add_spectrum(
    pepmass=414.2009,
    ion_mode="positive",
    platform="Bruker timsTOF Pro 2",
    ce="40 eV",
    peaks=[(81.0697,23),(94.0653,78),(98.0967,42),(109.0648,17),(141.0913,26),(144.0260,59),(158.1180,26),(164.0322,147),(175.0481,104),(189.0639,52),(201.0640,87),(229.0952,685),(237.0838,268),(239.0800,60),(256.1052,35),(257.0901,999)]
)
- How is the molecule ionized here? [M+H]+
- Composition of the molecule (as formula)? C20H26F3N3O3
- Resolved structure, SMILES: COC(=O)C1(NC(=O)C2CCCN(c3ncccc3C(F)(F)F)C2)CCCCC1
